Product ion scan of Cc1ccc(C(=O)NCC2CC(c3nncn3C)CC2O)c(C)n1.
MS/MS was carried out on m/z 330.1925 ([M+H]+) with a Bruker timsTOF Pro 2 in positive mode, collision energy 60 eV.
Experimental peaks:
77.040   305 "C6H5+"; 79.056   294 "C6H7+"; 84.057   39 "C3H6N3+"; 106.066   1000 "C7H8N+"; 134.061   171 "C8H8NO+"; 146.073   52 "C8H8N3+"; 147.080   43; 162.103   49 "C9H12N3+"
CCS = 174.0
